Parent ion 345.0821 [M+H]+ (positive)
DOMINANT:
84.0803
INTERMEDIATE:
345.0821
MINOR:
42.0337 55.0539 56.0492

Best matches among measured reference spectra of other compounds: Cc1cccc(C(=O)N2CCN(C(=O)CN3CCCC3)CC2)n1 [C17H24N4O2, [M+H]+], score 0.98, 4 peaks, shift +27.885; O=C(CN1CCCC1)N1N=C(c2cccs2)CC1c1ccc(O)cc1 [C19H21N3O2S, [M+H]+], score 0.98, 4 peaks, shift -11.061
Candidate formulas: C18H17ClN2OS (-0.5 ppm), C12H16ClF3N2O4 (-0.7 ppm), C11H16F4N4S2 (-1.2 ppm); 50 CHNOPSFCl formulas within 5 ppm
What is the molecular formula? C18H17ClN2OS
Formula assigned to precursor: C18H18ClN2OS+
What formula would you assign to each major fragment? 84.0803 C5H10N+, 42.0337 C2H4N+
Can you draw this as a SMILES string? O=C(CN1CCCC1)N1c2ccccc2Sc2ccc(Cl)cc21
MS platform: Orbitrap ID-X
Energy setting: stepped or merged NCE 20/30/60
